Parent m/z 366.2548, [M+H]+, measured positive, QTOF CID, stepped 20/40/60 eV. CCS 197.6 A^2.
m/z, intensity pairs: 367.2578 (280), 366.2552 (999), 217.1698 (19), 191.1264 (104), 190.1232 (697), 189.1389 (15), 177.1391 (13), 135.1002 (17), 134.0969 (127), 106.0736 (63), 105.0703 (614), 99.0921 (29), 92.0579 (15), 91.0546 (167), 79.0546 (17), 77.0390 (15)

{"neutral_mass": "365.2467", "formula": "C23H31N3O", "smiles": "Cc1ccc(CC(=O)NCCCN2CCN(Cc3ccccc3)CC2)cc1"}
